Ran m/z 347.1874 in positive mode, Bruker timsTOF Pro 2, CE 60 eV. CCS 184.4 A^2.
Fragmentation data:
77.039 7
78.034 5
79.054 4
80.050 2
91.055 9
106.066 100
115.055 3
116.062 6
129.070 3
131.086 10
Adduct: [M+H]+
Diagnostic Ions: 77.039 = phenyl
Formula: C21H22N4O
Rdbe: 13
Groups: amide, benzene ring, pyridine, pyrazole
Smiles: Cc1cccc(C2(C(=O)Nc3ccn(CCc4ccncc4)n3)CC2)c1
